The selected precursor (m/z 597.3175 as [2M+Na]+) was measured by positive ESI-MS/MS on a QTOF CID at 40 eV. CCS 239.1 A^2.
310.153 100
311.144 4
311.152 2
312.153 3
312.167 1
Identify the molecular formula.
C16H21N3O2
Formula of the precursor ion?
C32H42N6NaO4+
Exercise: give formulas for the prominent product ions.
310.153 C16H21N3NaO2+
What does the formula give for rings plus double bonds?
8
